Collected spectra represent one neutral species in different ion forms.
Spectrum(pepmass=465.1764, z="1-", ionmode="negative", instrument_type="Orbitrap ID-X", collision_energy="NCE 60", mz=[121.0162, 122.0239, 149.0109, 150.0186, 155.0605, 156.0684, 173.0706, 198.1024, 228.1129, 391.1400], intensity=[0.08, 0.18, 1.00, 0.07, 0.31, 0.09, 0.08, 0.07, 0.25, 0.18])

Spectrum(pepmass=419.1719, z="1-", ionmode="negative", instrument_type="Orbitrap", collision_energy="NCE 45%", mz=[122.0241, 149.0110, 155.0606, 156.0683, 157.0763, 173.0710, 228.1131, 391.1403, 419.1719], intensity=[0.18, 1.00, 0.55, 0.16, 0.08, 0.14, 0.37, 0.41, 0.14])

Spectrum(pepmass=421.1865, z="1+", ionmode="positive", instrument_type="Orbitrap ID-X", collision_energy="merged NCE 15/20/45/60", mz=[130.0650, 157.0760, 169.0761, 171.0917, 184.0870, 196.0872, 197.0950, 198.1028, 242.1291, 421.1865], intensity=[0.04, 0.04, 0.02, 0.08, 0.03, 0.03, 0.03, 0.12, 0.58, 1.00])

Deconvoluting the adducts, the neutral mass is 420.1782 from 465.1764 as [M+HCOO]-; 420.1792 from 419.1719 as [M-H]-; 420.1792 from 421.1865 as [M+H]+.
{"formula": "C23H24N4O4", "fragments": "from the [M+H]+ precursor, 242.1291 C14H16N3O+; 198.1028 C12H12N3+; 157.0760 C10H9N2+; 130.0650 C9H8N+", "smiles": "O=C(Cn1cc(-c2ccccc2)c(N2CCOCC2)n1)Nc1ccc2c(c1)OCCO2"}
